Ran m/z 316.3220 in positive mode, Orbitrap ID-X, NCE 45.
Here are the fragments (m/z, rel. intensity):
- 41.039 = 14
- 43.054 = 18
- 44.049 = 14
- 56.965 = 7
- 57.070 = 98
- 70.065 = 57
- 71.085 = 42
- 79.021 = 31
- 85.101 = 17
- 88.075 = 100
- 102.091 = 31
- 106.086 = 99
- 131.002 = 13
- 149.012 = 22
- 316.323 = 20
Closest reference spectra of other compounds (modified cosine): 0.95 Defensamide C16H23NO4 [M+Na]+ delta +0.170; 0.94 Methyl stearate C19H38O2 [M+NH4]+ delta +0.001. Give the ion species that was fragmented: [M+NH4]+. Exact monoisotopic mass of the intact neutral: 298.2872. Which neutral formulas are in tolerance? C19H38O2 (+3.3 ppm). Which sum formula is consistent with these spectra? C19H38O2. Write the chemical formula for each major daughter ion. 71.085 C5H11+; 57.070 C4H9+; 43.054 C3H7+. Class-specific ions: 57.070 = butyl cation. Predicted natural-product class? Fatty acids; Fatty Acids and Conjugates. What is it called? Nonadecanoic acid. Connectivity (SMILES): CCCCCCCCCCCCCCCCCCC(=O)O. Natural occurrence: Allium sativum, Allium cepa.
